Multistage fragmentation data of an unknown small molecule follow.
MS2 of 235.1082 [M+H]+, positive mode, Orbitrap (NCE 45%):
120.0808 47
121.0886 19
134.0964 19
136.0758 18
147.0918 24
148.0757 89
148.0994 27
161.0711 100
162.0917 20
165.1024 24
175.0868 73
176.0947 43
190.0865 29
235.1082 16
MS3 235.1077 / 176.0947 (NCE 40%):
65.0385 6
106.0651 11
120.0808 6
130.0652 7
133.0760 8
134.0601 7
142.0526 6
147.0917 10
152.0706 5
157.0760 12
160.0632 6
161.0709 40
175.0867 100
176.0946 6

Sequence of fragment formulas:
C12H15N2O3+, minus C2H3O2 gives C10H12N2O+
Formula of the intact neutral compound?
C12H14N2O3
Best-matching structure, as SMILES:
Cc1nc2onc(C)c2c(C)c1CCC(=O)O
